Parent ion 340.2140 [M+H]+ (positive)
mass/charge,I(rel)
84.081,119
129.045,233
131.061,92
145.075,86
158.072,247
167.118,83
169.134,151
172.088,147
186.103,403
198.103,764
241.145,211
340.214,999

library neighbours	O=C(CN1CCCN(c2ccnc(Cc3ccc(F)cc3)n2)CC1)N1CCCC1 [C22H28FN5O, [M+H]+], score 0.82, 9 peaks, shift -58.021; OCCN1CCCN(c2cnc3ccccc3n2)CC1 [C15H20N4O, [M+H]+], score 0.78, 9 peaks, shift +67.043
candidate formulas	C16H26FN5O2 (-1.0 ppm), C19H25N5O (+2.4 ppm), C11H29N7O3S (+4.3 ppm), C13H30ClN5O3 (+8.9 ppm), C12H30N5O4P (+9.4 ppm); 21 CHNOPSFCl formulas within 10 ppm
formula	C19H25N5O
fragments	241.145 C14H17N4+, 198.103 C12H12N3+, 186.103 C11H12N3+, 158.072 C9H8N3+, 129.045 C8H5N2+
smiles	O=C(CN1CCCN(c2cnc3ccccc3n2)CC1)N1CCCC1
instrument	Bruker timsTOF Pro 2
collision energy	20/40/60 eV combined
ccs	179.7
